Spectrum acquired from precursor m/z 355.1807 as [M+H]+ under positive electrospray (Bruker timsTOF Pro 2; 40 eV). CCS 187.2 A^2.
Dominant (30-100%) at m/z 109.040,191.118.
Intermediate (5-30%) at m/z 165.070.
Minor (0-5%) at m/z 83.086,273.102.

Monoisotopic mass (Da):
354.1726
Which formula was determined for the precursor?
C16H27N4O3S+
Which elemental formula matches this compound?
C16H26N4O3S
What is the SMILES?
Cc1cc(C(=O)N2CCC(NS(C)(=O)=O)C2)nn1C1CCCCC1
